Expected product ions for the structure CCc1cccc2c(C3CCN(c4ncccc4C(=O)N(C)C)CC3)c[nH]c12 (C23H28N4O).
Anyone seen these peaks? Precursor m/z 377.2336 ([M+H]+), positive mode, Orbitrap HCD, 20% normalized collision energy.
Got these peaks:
mz_values = { 135.055, 149.071, 161.071, 184.112, 187.087, 208.112, 210.128, 232.145, 332.176, 377.234 };
intensity_values = { 7, 4, 16, 42, 29, 2, 39, 2, 100, 70 };
ion = ["C7H7N2O+", "C8H9N2O+", "C9H9N2O+", "C13H14N+", "C11H11N2O+", "C15H14N+", "C15H16N+", "C13H18N3O+", "C21H22N3O+", "C23H29N4O+"]
